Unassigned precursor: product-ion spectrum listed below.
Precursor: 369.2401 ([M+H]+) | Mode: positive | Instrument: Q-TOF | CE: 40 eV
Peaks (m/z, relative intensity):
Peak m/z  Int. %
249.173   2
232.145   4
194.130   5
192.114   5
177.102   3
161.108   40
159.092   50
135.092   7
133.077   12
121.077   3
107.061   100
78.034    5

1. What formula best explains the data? C20H28N6O
2. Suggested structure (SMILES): CCn1cc(C2NC(=O)CCC2NC2CCN(c3ccccn3)CC2)cn1
3. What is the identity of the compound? (5R,6S)-6-(1-ethyl-1H-pyrazol-4-yl)-5-{[1-(pyridin-2-yl)piperidin-4-yl]amino}piperidin-2-one
